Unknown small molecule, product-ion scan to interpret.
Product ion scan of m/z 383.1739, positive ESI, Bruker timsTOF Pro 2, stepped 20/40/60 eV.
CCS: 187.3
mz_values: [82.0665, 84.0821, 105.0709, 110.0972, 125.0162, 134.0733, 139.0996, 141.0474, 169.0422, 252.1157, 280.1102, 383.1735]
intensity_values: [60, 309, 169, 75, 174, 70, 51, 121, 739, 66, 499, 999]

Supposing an [M+H]+ ion, M works out to 383.1739 - 1.0073 = 382.1666 Da.
Q: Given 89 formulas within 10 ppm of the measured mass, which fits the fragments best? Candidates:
C18H19FN8O +0.1 ppm, 100%
C20H22F4N2O -0.5 ppm, 100%
C19H27ClN2O4 +1.8 ppm, 100%
C18H27N2O5P +2.3 ppm, 100%
C15H20F2N8O2 -2.9 ppm, 100%
Fragment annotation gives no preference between C19H27ClN2O4 and C18H19FN8O; C19H27ClN2O4 is the formula (+1.8 ppm, RDBE 7).
Major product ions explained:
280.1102 C15H19ClNO2+, loss of C4H9NO2
169.0422 C9H10ClO+, loss of C10H18N2O3
125.0162 C7H6Cl+, loss of C12H22N2O4; chlorobenzyl
105.0709 C8H9+, loss of C11H19ClN2O4
84.0821 C5H10N+, loss of C14H18ClNO4; tetrahydropyridinium (piperidine type)
The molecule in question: 2-({1-[2-(2-chloro-5-methylphenoxy)propanoyl]piperidin-4-yl}(ethyl)amino)acetic acid (C19H27ClN2O4), SMILES CCN(CC(=O)O)C1CCN(C(=O)C(C)Oc2cc(C)ccc2Cl)CC1.
